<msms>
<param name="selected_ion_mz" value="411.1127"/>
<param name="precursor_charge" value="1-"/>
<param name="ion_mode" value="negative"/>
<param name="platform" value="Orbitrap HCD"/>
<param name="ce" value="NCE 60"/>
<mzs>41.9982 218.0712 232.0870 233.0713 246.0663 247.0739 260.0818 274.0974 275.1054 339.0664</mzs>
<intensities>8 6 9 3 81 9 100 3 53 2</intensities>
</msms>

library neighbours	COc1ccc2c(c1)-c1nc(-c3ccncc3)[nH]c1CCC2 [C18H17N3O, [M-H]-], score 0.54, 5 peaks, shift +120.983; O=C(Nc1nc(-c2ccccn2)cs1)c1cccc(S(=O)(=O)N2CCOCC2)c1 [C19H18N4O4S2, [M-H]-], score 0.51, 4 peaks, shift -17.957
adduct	[M-H]-
neutral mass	412.1205
candidate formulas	C15H27Cl2N4O3P (+0.5 ppm), C20H20N4O4S (-1.3 ppm), C10H24ClF3N8S2 (-1.5 ppm), C13H23ClFN6O4P (+2.1 ppm), C14H26Cl2N6O2S (-3.7 ppm); 105 CHNOPSFCl formulas within 5 ppm
formula	C20H20N4O4S
precursor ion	C20H19N4O4S-
class	Organoheterocyclic compounds > Benzimidazoles
groups	amide, sulfone, aniline nitrogen, benzene ring, imidazole
smiles	CCn1c(=O)n(CC)c2cc(NC3=C(C(N)=O)S(=O)(=O)c4ccccc43)ccc21
name	3-[(1,3-DIETHYL-2-OXO-2,3-DIHYDRO-1H-1,3-BENZIMIDAZOL-5-YL)AMINO]-1,1-DIOXO-1H-1-BENZOTHIOPHENE-2-CARBOXAMIDE
